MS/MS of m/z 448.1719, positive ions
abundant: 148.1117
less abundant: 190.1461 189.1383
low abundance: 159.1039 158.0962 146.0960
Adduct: [M+H]+
Formula: C22H29N3O3S2
Smiles: C1CN(S(=O)(=O)c2cc3c(s2)CCN(C(=O)CC)C3)CCN1c1cc(C)ccc1C
Name: 1-(2-{[4-(2,5-DIMETHYLPHENYL)PIPERAZIN-1-YL]SULFONYL}-4H,5H,6H,7H-THIENO[3,2-C]PYRIDIN-5-YL)PROPAN-1-ONE
Instrument: Orbitrap ID-X
Collision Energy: NCE 45
